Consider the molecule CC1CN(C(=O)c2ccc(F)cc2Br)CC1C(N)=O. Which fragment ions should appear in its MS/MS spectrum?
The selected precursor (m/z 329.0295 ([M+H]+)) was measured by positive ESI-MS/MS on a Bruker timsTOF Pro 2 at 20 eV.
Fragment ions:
<peaks>
200.9352; 100
312.0036; 22
329.0300; 46
</peaks>
